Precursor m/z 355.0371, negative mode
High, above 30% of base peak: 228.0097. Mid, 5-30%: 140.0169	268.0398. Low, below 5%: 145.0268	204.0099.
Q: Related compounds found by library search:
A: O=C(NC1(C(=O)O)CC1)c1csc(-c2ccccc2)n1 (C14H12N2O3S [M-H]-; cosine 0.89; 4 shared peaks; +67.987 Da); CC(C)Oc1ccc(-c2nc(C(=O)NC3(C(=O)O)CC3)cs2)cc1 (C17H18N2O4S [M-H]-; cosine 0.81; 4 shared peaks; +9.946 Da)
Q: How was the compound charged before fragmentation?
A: [M-H]-
Q: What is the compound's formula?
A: C15H11F3N2O3S
Q: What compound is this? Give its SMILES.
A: c1(-c2cccc(C(F)(F)F)c2)nc(C(=O)NC2(C(=O)O)CC2)cs1
Q: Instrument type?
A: Bruker timsTOF Pro 2
Q: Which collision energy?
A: 40 eV
Q: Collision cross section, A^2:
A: 186.6
